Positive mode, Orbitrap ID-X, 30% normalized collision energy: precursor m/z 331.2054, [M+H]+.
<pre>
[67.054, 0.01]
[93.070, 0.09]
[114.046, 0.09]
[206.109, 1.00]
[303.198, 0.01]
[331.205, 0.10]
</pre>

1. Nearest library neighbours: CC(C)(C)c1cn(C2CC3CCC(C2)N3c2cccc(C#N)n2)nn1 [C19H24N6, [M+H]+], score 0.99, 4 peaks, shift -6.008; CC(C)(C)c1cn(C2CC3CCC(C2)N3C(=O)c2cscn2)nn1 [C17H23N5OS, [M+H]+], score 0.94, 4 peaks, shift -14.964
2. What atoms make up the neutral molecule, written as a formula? C17H23FN6
3. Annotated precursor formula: C17H24FN6+
4. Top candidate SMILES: CC(C)(C)c1cn(C2CC3CCC(C2)N3c2ncncc2F)nn1
